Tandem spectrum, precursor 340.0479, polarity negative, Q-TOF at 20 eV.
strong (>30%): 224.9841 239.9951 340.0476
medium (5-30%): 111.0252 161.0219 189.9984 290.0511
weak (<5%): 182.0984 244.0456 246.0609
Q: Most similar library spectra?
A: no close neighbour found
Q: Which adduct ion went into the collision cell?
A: [M-H]-
Q: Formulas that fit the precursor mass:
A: C11H12F4N3O3P (-0.2 ppm), C12H14F3NO5S (+2.0 ppm), C12H18Cl2FN3OS (+5.9 ppm); 99 CHNOPSFCl formulas within 10 ppm
Q: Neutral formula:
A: C12H14F3NO5S
Q: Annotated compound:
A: (2R)-2-[2-(difluoromethoxy)-5-fluorobenzenesulfonamido]-3-methylbutanoic acid
Q: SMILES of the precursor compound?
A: CC(C)C(NS(=O)(=O)c1cc(F)ccc1OC(F)F)C(=O)O
